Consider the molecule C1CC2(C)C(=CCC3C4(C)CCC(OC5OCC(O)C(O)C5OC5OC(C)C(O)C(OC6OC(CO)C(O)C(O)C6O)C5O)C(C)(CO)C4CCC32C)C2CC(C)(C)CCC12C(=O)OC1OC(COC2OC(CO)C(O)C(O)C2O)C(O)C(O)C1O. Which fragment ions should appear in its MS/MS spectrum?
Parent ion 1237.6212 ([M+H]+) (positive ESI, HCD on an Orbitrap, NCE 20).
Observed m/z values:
Mass         Rel. Int.    ion
85.0280      551          C4H5O2+
111.0437     380
127.0386     234          C6H7O3+
129.0542     830          C6H9O3+
145.0491     403          C6H9O4+
147.0648     647          C6H11O4+
163.0597     333          C6H11O5+
243.0861     246          C11H15O6+
255.0862     285
273.0969     800          C12H17O7+
279.1074     635          C11H19O8+
295.1024     293          C11H19O9+
309.1180     1000         C12H21O9+
409.3463     260
437.3411     798
455.3516     790
